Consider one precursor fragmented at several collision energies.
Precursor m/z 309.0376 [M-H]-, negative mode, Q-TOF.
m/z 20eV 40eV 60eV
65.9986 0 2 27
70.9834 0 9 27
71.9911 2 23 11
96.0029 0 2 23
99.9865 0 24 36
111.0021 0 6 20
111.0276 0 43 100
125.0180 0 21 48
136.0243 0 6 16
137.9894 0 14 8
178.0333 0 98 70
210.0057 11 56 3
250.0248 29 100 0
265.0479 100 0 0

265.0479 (C12H13N2OS2-) dominates at low energy and 111.0276 (C6H7S-) at high energy.
Top-ranked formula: C13H14N2O3S2
Structure, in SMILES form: Cc1cc(C(=O)NCc2nc(C(=O)O)c(C)s2)sc1C
